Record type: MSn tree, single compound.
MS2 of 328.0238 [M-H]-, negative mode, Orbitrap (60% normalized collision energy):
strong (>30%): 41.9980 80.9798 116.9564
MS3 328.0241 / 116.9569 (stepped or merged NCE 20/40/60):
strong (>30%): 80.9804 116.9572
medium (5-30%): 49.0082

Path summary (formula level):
C14H15ClNO2S2-, minus C10H13NO2S gives C4H2ClS-
Identify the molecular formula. C14H16ClNO2S2. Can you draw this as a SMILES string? O=C(NCCC(CCO)c1cccs1)c1ccc(Cl)s1.
